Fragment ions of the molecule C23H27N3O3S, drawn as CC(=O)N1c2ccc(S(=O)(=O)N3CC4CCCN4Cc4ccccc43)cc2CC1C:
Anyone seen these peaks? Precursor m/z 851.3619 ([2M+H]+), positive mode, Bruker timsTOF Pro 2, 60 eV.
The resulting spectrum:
tall: [426.184 [C23H28N3O3S+]]
medium: [118.066 [C8H8N+],145.093,174.090 [C11H12NO+],187.123 [C12H15N2+],188.132 [C12H16N2+],189.137 [C12H17N2+],238.051]
